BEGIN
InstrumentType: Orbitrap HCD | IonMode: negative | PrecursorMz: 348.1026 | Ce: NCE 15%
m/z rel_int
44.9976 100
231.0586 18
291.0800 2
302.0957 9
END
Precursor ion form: [M+HCOO]-. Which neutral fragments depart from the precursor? CH2O2 (formic acid from the adduct) to 302.0957. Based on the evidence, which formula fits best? C15H17N3O2S. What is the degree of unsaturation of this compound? 9. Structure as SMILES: CCNC(=O)c1nc(C(=O)NCCc2ccccc2)cs1. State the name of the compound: N2-ETHYL-N4-(2-PHENYLETHYL)-1,3-THIAZOLE-2,4-DICARBOXAMIDE.
